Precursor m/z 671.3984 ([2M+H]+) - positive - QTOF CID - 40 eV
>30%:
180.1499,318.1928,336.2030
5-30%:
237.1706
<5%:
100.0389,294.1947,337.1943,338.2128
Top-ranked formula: C16H25N5O3
Elemental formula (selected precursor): C32H51N10O6+
Compute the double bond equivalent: 7
What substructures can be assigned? amide; pyrazole
Deduced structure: CC(=O)NCC(=O)NCC(=O)Nc1cc(CC2CCCCC2)n[nH]1
Annotated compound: N-({[3-(cyclohexylmethyl)-1H-pyrazol-5-yl]carbamoyl}methyl)-2-acetamidoacetamide
